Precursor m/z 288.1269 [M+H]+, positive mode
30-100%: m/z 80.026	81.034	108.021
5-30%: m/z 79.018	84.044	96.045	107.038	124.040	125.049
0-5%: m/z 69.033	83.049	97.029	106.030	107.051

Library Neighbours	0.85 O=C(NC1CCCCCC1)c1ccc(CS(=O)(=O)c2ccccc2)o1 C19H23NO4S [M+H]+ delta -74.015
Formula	C13H21NO4S
Fragments	108.021 C6H4O2+, 97.029 C5H5O2+, 84.044 C4H6NO+, 81.034 C5H5O+, 80.026 C5H4O+, 79.018 C5H3O+
Name	5-(methanesulfonylmethyl)-N,N-bis(propan-2-yl)furan-2-carboxamide
Smiles	c1(CS(C)(=O)=O)ccc(C(=O)N(C(C)C)C(C)C)o1
Instrument	Bruker timsTOF Pro 2
Collision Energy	60 eV
Ccs	165.4
